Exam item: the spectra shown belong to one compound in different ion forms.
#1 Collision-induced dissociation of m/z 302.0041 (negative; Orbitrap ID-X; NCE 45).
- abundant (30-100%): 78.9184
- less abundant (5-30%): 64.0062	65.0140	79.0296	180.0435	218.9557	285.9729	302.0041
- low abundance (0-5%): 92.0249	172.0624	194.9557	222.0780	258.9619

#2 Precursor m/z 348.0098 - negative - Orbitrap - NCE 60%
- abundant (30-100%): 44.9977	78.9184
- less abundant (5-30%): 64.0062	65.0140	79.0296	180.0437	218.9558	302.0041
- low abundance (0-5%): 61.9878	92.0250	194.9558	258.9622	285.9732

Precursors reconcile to 303.0114 from 302.0041 as [M-H]-; 303.0116 from 348.0098 as [M+HCOO]-.
{"formula": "C12H10BrN5", "fragments": "from the [M-H]- precursor, 285.9729 C11H5BrN5-; 78.9184 Br-", "smiles": "CNc1ncnc2c1cnn2-c1cccc(Br)c1"}
